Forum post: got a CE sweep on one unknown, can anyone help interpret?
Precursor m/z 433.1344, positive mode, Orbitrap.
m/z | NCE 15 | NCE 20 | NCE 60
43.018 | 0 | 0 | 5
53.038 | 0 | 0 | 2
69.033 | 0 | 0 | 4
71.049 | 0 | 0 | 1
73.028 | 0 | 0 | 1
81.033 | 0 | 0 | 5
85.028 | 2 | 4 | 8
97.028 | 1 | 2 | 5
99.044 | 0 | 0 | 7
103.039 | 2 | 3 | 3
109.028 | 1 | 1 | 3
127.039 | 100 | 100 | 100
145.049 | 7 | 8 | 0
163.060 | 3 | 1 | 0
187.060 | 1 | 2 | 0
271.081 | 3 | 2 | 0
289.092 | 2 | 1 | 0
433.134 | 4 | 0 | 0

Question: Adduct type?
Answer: [M+H]+
Question: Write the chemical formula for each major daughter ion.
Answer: 127.039 C6H7O3+
Question: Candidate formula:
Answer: C18H24O12
Question: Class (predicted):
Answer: Lipids and lipid-like molecules > Saccharolipids
Question: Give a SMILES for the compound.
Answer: Cc1occc(=O)c1OC1OC(COC(=O)CC(C)(O)CC(=O)O)C(O)C(O)C1O
Question: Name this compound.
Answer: Licoagroside B
